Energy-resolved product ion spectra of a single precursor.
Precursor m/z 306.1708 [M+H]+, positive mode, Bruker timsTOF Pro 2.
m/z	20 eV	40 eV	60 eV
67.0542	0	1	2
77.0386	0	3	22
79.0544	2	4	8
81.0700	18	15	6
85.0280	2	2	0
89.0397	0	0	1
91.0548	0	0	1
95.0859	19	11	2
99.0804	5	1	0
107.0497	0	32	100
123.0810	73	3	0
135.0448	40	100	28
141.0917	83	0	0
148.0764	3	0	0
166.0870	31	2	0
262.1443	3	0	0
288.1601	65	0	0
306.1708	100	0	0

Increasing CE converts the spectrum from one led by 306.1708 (C17H24NO4+) to one led by 107.0497 (C7H7O+).
fragments: 288.1601 C17H22NO3+, 166.0870 C9H12NO2+, 141.0917 C8H13O2+, 135.0448 C8H7O2+, 123.0810 C8H11O+, 107.0497 C7H7O+, 95.0859 C7H11+, 81.0700 C6H9+
formula: C17H23NO4
smiles: CC1CCC(CCC(=O)N(C)Cc2ccc(C(=O)O)cc2)O1
